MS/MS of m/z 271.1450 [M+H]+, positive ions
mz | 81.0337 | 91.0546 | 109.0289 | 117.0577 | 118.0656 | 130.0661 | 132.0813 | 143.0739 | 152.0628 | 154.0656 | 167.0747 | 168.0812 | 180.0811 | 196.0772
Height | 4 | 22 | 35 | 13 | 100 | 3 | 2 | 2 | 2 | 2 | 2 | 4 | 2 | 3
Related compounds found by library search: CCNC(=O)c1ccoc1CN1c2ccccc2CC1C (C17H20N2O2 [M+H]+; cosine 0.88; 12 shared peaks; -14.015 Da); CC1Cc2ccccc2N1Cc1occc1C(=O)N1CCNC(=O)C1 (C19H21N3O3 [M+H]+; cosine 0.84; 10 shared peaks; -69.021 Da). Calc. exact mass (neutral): 270.1368. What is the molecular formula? C16H18N2O2. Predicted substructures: amide, aniline nitrogen, benzene ring, furan. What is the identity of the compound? N-methyl-3-[(2-methyl-2,3-dihydro-1H-indol-1-yl)methyl]furan-2-carboxamide. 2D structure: CNC(=O)c1occc1CN1c2ccccc2CC1C. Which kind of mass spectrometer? Bruker timsTOF Pro 2. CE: 60 eV. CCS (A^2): 158.6.
